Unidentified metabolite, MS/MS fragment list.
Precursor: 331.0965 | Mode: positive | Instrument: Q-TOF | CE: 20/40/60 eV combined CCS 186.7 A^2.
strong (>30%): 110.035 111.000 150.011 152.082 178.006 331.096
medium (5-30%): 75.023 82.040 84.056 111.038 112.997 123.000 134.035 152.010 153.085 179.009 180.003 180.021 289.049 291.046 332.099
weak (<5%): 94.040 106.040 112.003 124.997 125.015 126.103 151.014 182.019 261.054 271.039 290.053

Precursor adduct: [M+H]+. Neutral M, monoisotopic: 330.0884. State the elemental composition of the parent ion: C16H16ClN4O2+. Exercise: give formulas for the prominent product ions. 178.006 C9H5ClNO+; 152.082 C7H10N3O+; 150.011 C8H5ClN+; 111.000 C6H4Cl+; 110.035 C4H4N3O+. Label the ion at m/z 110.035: C4H4N3O+. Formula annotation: C16H15ClN4O2. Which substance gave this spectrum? 3-(3-chlorophenyl)-N-(1-propyl-1H-pyrazol-5-yl)-1,2-oxazole-5-carboxamide. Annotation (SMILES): CCCn1nccc1NC(=O)c1cc(-c2cccc(Cl)c2)no1.
